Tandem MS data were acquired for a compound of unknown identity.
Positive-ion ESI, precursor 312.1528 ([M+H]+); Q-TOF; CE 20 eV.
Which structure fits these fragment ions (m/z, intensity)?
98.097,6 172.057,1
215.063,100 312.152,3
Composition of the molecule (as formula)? C15H19F2N3O2
Functional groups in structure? urea; pyridine
Elucidated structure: C=C1CCN(C(=O)NCc2cc(OCC(F)F)ccn2)CC1
Substance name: N-{[4-(2,2-difluoroethoxy)pyridin-2-yl]methyl}-4-methylidenepiperidine-1-carboxamide
